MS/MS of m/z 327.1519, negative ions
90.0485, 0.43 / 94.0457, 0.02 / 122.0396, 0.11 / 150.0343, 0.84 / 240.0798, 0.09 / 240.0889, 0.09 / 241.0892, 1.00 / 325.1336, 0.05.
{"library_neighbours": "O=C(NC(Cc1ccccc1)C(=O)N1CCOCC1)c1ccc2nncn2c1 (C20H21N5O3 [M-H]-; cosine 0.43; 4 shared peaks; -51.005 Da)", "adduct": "[M-H]-", "candidate_formulas": "C10H23F2N6O2P (+1.1 ppm), C19H21FN2O2 (+1.4 ppm), C17H26FO3P (-3.6 ppm), C13H23F3N2O4 (-5.5 ppm), C15H27ClF2O3 (-7.6 ppm); 41 CHNOPSFCl formulas within 10 ppm", "formula": "C19H21FN2O2", "fragments": "122.0396 C7H5FN-", "groups": "amide; tertiary amine; benzene ring; morpholine; aryl fluoride", "name": "N-(3-fluoro-4-methylphenyl)-4-[(morpholin-4-yl)methyl]benzamide", "smiles": "Cc1ccc(NC(=O)c2ccc(CN3CCOCC3)cc2)cc1F", "instrument": "Bruker timsTOF Pro 2", "collision_energy": "60 eV", "ccs": "190.4"}
